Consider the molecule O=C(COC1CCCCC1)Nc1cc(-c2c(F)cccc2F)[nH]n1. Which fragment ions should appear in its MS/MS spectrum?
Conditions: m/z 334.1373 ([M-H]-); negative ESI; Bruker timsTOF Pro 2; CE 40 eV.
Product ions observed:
strong: 194.0533
medium: 220.0325,251.0508,334.1356
